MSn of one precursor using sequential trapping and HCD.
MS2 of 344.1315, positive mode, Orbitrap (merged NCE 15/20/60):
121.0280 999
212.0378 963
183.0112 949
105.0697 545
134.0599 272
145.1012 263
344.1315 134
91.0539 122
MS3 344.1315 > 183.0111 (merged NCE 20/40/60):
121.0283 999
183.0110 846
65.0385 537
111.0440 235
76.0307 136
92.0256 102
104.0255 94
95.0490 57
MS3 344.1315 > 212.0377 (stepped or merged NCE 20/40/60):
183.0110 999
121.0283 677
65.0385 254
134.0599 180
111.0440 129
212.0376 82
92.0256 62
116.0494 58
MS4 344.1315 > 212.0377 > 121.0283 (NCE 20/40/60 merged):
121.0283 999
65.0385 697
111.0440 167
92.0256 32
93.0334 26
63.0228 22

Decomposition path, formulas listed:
C19H22NO3S+ -(C11H15N)-> C8H7O3S+
C19H22NO3S+ -(C10H12)-> C9H10NO3S+
Determine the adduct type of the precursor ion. [M+H]+. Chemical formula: C19H21NO3S. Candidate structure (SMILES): CC1(C)CN(C(=O)c2ccc(S(C)(=O)=O)cc2)C1c1ccccc1.
